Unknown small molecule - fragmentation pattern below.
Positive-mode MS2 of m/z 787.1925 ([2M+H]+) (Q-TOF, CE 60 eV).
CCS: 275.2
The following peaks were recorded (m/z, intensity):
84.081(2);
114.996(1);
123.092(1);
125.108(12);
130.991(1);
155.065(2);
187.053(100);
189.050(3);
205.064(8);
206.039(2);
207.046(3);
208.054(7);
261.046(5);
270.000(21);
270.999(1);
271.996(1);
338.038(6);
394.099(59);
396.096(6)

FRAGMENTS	270.000 C9H8N3O3S2+; 208.054 C9H10N3OS+; 187.053 C7H11N2O2S+; 125.108 C7H13N2+
FORMULA	C16H19N5O3S2
RDBE	10
GROUPS	methoxy; sulfonamide; benzene ring; imidazole
SMILES	COc1cccc(-c2nsc(NS(=O)(=O)c3cn(CC(C)C)cn3)n2)c1
